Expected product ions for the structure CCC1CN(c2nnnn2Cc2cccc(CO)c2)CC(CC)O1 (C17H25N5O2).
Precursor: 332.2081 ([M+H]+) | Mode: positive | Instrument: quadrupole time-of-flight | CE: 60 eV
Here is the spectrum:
strong (>30%): 77.039 [C6H5+] 91.055 [C7H7+] 121.065 [C8H9O+]
medium (5-30%): 93.070 [C7H9+] 103.055 [C8H7+]
weak (<5%): 79.054 [C6H7+] 119.050 [C8H7O+]
